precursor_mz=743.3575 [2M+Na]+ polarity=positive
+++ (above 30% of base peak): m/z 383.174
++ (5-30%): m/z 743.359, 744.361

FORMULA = C23H24N2O2
FRAGMENTS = 383.174 C23H24N2NaO2+
INSTRUMENT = Bruker timsTOF Pro 2
COLLISION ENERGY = 20 eV
CCS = 273.9
